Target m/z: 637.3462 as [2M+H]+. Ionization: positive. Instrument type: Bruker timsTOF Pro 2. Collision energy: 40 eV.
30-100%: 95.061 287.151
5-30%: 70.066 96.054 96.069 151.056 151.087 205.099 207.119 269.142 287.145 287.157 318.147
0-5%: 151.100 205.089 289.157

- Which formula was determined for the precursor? C32H45N8O6+
- Can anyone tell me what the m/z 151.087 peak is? C8H11N2O+
- Which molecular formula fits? C16H22N4O3
- What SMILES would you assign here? Cn1cc(CNC(=O)N2CCCC2c2ccc(COC)o2)cn1
